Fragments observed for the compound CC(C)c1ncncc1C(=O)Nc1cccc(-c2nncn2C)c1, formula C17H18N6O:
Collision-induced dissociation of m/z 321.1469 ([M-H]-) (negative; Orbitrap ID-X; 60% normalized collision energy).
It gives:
m/z 41.998 ... 16 = CNO-; 55.030 ... 21; 79.030 ... 9 = C4H3N2-; 93.045 ... 100; 117.045 ... 10 = C7H5N2-; 187.074 ... 12.
